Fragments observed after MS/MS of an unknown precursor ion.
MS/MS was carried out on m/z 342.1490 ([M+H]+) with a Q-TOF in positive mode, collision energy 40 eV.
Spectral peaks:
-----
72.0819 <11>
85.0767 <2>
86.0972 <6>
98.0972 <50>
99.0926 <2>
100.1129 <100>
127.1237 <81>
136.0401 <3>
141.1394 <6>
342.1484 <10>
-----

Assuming [M+H]+, subtracting the adduct gives 342.1490 - 1.0073 = 341.1417 Da for the neutral.
Elemental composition C15H23N3O4S (+2.3 ppm, RDBE 6), picked from 54 formulas within 10 ppm.
Product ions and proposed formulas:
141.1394 C8H17N2+, loss of C7H7NO4S
127.1237 C7H15N2+, loss of C8H9NO4S
100.1129 C6H14N+, loss of C9H10N2O4S
98.0972 C6H12N+, loss of C9H12N2O4S
86.0972 C5H12N+, loss of C10H12N2O4S
72.0819 C4H10N+, loss of C11H14N2O4S
Likely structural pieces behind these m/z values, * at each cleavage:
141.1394 *N1CC(C)N(CC)C(C)C1
100.1129 *C(C)N(CC)C(*)C
98.0972 *C(C)N(CC)C(*)C
Candidate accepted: O=S(=O)(c1ccc(C(=O)OC)nc1)N1CC(C)N(CC)C(C)C1, C15H23N3O4S.
